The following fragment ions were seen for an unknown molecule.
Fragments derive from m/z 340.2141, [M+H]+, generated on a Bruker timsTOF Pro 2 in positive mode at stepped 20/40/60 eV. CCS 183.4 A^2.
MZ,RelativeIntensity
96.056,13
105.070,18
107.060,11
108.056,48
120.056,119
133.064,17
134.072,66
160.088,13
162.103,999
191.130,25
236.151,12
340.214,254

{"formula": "C19H25N5O", "smiles": "CC(NC(=O)CNCC1CCCN1c1cccnn1)c1ccccc1"}
